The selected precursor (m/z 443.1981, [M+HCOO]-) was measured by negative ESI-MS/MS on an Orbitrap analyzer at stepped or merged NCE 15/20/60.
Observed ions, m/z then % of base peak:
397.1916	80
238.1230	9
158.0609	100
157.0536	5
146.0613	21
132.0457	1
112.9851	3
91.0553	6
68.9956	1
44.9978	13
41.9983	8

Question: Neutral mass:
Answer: 398.1994
Question: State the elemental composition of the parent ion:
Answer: C27H27N2O4-
Question: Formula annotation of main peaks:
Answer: 397.1916 C26H25N2O2-; 238.1230 C16H16NO-; 158.0609 C10H8NO-; 146.0613 C9H8NO-; 41.9983 CNO-
Question: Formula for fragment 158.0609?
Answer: C10H8NO-
Question: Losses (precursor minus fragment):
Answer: CH2O2 (formic acid from the adduct) to 397.1916
Question: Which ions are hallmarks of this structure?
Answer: 41.9983 = cyanate
Question: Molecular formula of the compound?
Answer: C26H26N2O2
Question: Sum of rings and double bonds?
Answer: 15
Question: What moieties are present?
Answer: amide, lactam, benzene ring
Question: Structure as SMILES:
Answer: CC(NC(=O)C(Cc1ccccc1)Cc1ccccc1)c1ccc2c(c1)CC(=O)N2
